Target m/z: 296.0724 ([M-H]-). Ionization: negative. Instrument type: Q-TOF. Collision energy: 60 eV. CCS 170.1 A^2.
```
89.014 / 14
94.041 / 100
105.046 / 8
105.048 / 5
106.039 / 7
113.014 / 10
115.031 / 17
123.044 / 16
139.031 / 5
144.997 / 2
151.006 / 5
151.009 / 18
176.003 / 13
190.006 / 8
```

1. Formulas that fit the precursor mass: C12H13ClFN5O (+1.4 ppm), C17H12FNO3 (-1.5 ppm), C20H11NO2 (+2.3 ppm), C15H9F2N5 (-9.8 ppm); 45 CHNOPSFCl formulas within 10 ppm
2. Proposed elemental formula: C12H13ClFN5O
3. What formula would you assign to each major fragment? 190.006 C10H5ClNO-, 106.039 C5H4N3-, 105.046 C6H5N2-, 94.041 C4H4N3-, 89.014 C5HN2-
4. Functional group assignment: methoxy; pyridine; pyrrolidine; aryl fluoride; aryl chloride
5. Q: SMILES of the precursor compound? COC1CN(c2ncc(Cl)cc2F)CC1c1c[nH]nn1
